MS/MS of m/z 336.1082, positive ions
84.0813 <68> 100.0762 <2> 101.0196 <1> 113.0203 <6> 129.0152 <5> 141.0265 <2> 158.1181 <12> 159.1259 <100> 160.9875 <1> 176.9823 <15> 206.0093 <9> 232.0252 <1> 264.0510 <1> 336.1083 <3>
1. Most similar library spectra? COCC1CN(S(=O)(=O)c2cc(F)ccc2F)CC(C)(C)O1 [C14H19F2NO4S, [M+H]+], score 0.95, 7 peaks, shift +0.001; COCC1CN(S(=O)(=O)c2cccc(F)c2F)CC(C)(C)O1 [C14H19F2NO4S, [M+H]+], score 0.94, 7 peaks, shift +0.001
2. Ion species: [M+H]+
3. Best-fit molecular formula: C14H19F2NO4S
4. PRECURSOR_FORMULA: C14H20F2NO4S+
5. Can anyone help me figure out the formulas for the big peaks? 176.9823 C6H3F2O2S+; 159.1259 C8H17NO2+; 84.0813 C5H10N+
6. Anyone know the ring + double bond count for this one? 5
7. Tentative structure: COCC1CN(S(=O)(=O)c2c(F)cccc2F)CC(C)(C)O1
8. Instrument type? Bruker timsTOF Pro 2
9. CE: stepped 20/40/60 eV
10. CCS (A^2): 167.3
